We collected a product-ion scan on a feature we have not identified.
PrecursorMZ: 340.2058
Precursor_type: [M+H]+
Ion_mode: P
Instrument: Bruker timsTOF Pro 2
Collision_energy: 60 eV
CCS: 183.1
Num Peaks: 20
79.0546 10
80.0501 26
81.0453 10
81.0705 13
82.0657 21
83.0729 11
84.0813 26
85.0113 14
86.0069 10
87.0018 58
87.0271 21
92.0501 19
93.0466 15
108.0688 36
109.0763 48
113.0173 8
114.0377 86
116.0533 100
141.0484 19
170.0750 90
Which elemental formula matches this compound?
C17H29N3O2S
Functional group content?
aniline nitrogen; piperidine
Canonical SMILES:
CC(C)Cc1nsc(N2CCC(OCC3CCCCO3)CC2)n1
